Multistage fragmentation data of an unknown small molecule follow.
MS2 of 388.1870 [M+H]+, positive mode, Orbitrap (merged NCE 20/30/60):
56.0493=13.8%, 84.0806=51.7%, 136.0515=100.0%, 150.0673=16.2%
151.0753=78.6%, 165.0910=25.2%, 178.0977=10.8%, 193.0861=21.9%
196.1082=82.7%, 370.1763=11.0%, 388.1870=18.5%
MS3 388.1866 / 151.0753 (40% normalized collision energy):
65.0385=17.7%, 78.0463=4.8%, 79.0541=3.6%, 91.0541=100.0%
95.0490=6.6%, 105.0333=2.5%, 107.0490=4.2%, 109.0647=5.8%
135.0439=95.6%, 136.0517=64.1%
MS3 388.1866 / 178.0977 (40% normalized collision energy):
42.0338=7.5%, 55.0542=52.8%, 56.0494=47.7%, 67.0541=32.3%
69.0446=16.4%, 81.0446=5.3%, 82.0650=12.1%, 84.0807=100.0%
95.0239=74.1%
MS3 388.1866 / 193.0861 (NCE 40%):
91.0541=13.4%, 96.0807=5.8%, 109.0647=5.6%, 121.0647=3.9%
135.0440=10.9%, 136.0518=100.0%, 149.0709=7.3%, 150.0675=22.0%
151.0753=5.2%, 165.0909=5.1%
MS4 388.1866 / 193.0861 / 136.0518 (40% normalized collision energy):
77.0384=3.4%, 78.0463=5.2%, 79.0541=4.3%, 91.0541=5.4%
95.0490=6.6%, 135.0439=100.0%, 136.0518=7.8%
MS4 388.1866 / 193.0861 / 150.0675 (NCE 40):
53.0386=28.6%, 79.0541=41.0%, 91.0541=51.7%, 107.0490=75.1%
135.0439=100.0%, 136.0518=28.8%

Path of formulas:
C20H26N3O5+, minus C11H15N3O3 gives C9H11O2+
C20H26N3O5+, minus C11H14O4 gives C9H12N3O+
C20H26N3O5+, minus C9H13N3O2 gives C11H13O3+, minus C3H5O gives C8H8O2+
C20H26N3O5+, minus C9H13N3O2 gives C11H13O3+, minus C2H3O gives C9H10O2+
{"formula": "C20H25N3O5", "smiles": "COc1cccc(CCC(=O)N2CCC(n3cc(C(=O)O)cn3)CC2)c1OC"}
